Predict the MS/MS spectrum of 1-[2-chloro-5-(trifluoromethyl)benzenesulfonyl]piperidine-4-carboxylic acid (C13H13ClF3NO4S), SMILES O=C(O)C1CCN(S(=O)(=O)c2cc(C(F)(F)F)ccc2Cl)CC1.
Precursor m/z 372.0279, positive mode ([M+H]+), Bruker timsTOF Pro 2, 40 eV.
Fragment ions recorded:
{82.065 / 336 <C5H8N+>, 83.073 / 292 <C5H9N+>, 178.988 / 660 <C7H3ClF3+>, 206.994 / 543, 242.949 / 999 <C7H3ClF3O2S+>, 326.024 / 343 <C12H12ClF3NO2S+>}
CCS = 170.9
